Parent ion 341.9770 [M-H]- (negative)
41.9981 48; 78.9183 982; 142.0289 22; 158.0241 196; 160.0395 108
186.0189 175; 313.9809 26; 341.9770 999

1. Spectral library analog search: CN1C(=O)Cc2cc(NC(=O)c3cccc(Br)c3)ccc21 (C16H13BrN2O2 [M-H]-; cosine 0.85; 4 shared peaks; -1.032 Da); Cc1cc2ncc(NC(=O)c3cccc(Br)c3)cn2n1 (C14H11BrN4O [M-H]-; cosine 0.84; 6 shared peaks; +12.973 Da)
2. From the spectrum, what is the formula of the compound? C16H10BrNO3
3. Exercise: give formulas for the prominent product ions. 186.0189 C10H4NO3-; 158.0241 C9H4NO2-; 78.9183 Br-
4. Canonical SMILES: O=C(Nc1ccc2oc(=O)ccc2c1)c1cccc(Br)c1
5. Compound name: 3-bromo-N-(2-oxo-2H-chromen-6-yl)benzamide
6. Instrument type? Orbitrap ID-X
7. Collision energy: stepped or merged NCE 20/45/60
